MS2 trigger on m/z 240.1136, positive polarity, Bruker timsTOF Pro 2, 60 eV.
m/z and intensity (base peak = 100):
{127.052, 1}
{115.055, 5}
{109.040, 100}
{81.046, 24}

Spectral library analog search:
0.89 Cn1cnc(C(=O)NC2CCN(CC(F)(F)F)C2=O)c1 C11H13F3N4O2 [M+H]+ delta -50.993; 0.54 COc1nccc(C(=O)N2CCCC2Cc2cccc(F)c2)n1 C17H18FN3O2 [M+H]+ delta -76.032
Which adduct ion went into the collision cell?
[M+H-NH3]+
What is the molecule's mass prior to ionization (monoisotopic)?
256.1324
What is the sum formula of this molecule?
C14H16N4O
Fragmentation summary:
115.055 C9H7+; 109.040 C5H5N2O+; 81.046 C4H5N2+
Double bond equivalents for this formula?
9
Substructures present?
amide; primary amine; benzene ring; imidazole
Tentative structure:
Cn1cnc(C(=O)NC2Cc3ccccc3C2N)c1
Best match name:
N-[(1R,2R)-1-amino-2,3-dihydro-1H-inden-2-yl]-1-methyl-1H-imidazole-4-carboxamide
